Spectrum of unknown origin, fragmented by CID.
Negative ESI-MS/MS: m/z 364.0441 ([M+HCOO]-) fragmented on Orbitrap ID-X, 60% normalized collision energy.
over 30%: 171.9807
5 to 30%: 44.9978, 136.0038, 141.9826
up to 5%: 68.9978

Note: [M+HCOO]- assumed; M = 364.0441 - 44.9982 = 319.0459 Da.
Accurate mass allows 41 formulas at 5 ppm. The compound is C12H14ClNO7 (+0.1 ppm, 6 rings plus double bonds).
Main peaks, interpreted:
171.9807 C6H3ClNO3-, loss of C7H12O6
141.9826 C6H3ClO2-, loss of C7H12NO7
136.0038 C6H2NO3-, loss of C7H13ClO6
44.9978 CHO2-, loss of C12H14ClNO7
With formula C12H14ClNO7, the structure that explains the spectrum is O(c1ccc([N+](=O)[O-])cc1Cl)C1OC(C)C(O)C(O)C1O.
